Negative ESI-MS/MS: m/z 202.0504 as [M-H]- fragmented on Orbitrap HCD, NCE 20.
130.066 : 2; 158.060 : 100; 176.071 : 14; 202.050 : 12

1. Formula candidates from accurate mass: C6H10ClN5O (+1.4 ppm), C9H11F2NS (-1.7 ppm), C11H9NO3 (-2.8 ppm), C6H9F4NO2 (+3.6 ppm); 5 CHNOPSFCl formulas within 5 ppm
2. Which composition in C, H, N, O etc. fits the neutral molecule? C11H9NO3
3. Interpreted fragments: 158.060 C10H8NO-
4. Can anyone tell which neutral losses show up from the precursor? CO2 (carbon dioxide) to 158.060
5. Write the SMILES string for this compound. c1(=O)c2ccccc2c(C(=O)O)cn1C
6. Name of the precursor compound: 2-methyl-1-oxo-1,2-dihydroisoquinoline-4-carboxylic acid
